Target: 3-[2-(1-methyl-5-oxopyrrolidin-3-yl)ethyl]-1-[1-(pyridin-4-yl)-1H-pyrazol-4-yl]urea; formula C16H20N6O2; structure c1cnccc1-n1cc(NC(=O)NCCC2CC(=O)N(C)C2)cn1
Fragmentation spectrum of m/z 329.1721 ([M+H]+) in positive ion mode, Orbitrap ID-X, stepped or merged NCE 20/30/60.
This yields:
strong (>30%): 161.0821 [C8H9N4+] 169.0972 [C8H13N2O2+] 187.0614 [C9H7N4O+] 329.1718 [C16H21N6O2+]
medium (5-30%): 131.0601 132.0553 134.0710 159.0663 [C8H7N4+]
